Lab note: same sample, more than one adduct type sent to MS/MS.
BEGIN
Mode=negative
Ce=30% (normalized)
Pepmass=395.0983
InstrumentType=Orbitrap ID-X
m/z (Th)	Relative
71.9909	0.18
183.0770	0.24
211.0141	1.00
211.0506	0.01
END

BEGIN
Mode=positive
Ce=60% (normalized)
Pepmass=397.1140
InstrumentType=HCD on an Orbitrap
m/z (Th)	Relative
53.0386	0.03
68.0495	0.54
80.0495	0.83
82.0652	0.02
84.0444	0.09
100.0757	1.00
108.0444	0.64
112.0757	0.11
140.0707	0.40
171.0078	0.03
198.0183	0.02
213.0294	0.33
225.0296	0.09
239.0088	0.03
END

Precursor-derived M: 396.1056 from 395.0983 as [M-H]-; 396.1067 from 397.1140 as [M+H]+.
{"formula": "C17H18F2N4O3S", "fragments": "from the [M+H]+ precursor, 140.0707 C7H10NO2+; 108.0444 C6H6NO+; 100.0757 C5H10NO+; 80.0495 C5H6N+; 68.0495 C4H6N+", "smiles": "COC1CC(C(N)=O)N(CC(=O)Nc2nc(-c3ccc(F)c(F)c3)cs2)C1"}
